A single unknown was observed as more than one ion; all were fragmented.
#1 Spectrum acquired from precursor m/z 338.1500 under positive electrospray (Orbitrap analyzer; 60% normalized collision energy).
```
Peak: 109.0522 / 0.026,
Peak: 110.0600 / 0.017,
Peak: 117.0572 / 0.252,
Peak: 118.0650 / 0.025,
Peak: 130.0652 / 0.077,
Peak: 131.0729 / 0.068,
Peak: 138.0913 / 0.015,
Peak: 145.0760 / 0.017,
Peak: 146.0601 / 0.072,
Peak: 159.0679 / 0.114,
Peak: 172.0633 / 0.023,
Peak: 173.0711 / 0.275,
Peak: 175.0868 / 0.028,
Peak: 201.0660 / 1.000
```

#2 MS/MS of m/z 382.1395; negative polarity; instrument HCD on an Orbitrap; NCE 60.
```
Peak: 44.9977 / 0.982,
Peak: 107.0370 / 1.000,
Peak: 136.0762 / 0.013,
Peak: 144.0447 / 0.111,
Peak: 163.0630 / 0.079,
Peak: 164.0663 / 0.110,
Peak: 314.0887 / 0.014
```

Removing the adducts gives 337.1427 from 338.1500 as [M+H]+, 337.1413 from 382.1395 as [M+HCOO]-.
formula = C19H19N3O3
fragments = from the [M+HCOO]- precursor, 163.0630 C9H9NO2-; 144.0447 C9H6NO-; 107.0370 C6H5NO-
smiles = c1cc(OCC)ccc1NC(=O)NCc1ccnc(-c2ccco2)c1
